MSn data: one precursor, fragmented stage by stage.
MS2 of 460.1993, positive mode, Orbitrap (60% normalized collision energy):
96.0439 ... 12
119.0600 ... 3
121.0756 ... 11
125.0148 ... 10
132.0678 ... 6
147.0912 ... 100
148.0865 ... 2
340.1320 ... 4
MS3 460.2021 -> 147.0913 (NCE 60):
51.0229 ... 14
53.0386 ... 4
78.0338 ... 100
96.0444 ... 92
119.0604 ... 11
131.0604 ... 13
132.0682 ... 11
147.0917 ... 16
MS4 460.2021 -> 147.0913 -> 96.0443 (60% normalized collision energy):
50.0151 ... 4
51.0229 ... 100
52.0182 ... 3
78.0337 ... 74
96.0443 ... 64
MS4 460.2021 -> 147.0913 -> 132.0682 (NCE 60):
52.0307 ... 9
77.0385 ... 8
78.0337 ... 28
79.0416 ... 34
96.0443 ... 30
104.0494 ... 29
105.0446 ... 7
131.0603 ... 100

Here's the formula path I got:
C25H27ClN7+ -(C16H16ClN5)-> C9H11N2+ -(CH3)-> C8H8N2+
adduct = [M+H]+
formula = C25H26ClN7
smiles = Clc1ccc(Cc2nc3nc4c(c(N5CCN(c6ccccn6)CC5)n3n2)CCCC4)cc1
name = 1-{2-[(4-CHLOROPHENYL)METHYL]-5H,6H,7H,8H-[1,2,4]TRIAZOLO[3,2-B]QUINAZOLIN-9-YL}-4-(PYRIDIN-2-YL)PIPERAZINE
